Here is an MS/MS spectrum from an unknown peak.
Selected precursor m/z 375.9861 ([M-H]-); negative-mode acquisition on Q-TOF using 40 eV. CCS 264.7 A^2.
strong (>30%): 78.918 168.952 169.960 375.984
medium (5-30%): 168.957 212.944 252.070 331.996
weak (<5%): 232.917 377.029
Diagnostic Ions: 78.918 = bromide
Formula: C13H16BrNO5S
Smiles: O=C(O)c1cc(Br)cc(NS(=O)(=O)CC2CCCCO2)c1
